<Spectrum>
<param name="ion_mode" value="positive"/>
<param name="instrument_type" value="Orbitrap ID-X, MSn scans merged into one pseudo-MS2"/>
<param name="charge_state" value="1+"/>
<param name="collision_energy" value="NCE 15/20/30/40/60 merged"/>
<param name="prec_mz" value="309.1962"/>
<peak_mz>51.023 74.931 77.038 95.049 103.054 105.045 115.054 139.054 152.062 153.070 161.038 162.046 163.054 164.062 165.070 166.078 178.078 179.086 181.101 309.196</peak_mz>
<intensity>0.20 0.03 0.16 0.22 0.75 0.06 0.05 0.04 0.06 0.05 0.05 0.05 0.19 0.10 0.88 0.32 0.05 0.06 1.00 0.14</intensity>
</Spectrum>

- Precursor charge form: [M+H]+
- Candidate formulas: C20H24N2O (+0.2 ppm), C12H28N4O3S (+2.3 ppm), C17H25FN2O2 (-3.5 ppm), C15H24F4N2 (+4.4 ppm); 6 CHNOPSFCl formulas within 5 ppm
- MolecularFormula: C20H24N2O
- Molecular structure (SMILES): CN1CCN(C(=O)C(C)(c2ccccc2)c2ccccc2)CC1
